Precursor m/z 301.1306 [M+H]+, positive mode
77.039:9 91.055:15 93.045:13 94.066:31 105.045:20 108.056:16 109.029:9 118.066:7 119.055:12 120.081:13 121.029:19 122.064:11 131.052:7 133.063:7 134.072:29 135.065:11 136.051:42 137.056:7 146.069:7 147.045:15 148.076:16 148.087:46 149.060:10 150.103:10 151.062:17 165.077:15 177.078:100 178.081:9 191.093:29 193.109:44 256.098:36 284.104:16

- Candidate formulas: C8H22ClN6O2P (+1.0 ppm), C7H18ClFN8O2 (+2.7 ppm), C15H16N4O3 (+3.6 ppm), C13H13FN8 (-4.7 ppm), C15H19ClF2N2 (+9.5 ppm); 37 CHNOPSFCl formulas within 10 ppm
- Formula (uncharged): C15H16N4O3
- SMILES: CN(CC1COc2ccccc2O1)c1ccc(C(N)=O)nn1
- Which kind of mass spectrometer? Bruker timsTOF Pro 2
- Collision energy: 40 eV
- CCS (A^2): 165.5
